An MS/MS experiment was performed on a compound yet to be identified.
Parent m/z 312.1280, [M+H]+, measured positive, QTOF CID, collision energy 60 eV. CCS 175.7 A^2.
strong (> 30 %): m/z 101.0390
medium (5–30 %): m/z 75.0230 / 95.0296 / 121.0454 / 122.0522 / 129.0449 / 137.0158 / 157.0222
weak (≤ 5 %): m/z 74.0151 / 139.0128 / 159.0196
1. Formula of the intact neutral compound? C15H19ClFN3O
2. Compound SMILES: CC(NCc1nc(C(C)(C)C)no1)c1ccc(F)cc1Cl
